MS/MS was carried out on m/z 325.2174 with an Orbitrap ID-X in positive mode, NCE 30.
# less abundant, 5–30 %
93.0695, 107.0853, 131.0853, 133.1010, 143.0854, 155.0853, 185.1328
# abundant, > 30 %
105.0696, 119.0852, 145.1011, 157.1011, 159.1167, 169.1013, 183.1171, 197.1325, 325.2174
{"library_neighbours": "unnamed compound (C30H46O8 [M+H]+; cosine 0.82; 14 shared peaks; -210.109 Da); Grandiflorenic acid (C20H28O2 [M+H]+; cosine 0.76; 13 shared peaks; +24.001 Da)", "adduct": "[M+H-2H2O]+", "candidate_formulas": "C13H26F2N10 (+0.7 ppm), C15H32N6O2S (+1.4 ppm), C22H32O4 (+3.3 ppm), C20H34F2OS (+3.9 ppm), C12H30F2N6O4 (+4.4 ppm); 12 CHNOPSFCl formulas within 5 ppm", "formula": "C22H32O4", "groups": "carboxylic acid, alcohol, alkyne", "smiles": "CC#CCC(C)C(O)C=CC1C(O)CC2CC(=CCCCC(=O)O)CC21", "name": "Iloprost"}
